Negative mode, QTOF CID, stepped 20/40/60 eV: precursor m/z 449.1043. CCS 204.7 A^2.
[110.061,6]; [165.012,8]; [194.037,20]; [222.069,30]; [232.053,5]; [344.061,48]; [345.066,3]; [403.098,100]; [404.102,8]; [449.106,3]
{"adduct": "[M+HCOO]-", "formula": "C21H22Cl2N2O2", "fragments": "403.098 C21H21Cl2N2O2-; 344.061 C19H16Cl2NO-; 222.069 C12H13ClNO-", "neutral_losses": "CH2O2 (formic acid from the adduct) to 403.098", "rdbe": "11", "smiles": "CC(=O)NC(CC(=O)N1CCCC1c1ccc(Cl)cc1)c1ccc(Cl)cc1"}
